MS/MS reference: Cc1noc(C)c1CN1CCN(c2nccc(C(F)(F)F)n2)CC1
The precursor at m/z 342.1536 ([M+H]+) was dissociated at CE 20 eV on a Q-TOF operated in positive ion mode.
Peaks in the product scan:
110.061 (100%) "C6H8NO+"
231.086 (10%) "C9H10F3N4+"
233.101 (39%) "C9H12F3N4+"
342.154 (23%) "C15H19F3N5O+"
Collision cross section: 181.6
